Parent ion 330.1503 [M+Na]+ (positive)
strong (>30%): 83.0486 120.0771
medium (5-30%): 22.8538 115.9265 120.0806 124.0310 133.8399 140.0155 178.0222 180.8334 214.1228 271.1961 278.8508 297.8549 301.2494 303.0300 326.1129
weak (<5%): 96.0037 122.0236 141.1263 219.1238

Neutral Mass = 307.1606
Candidate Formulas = C17H25NO2S (+1.6 ppm), C12H20F3N5O (-3.0 ppm), C12H26ClN5S (+4.3 ppm); 17 CHNOPSFCl formulas within 10 ppm
Formula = C17H25NO2S
Precursor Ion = C17H25NNaO2S+
Name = N-cyclohexyl-2-[(2-methylphenyl)methanesulfinyl]propanamide
Smiles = Cc1ccccc1CS(=O)C(C)C(=O)NC1CCCCC1
Instrument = Bruker timsTOF Pro 2
Collision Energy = 60 eV
Ccs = 185.5
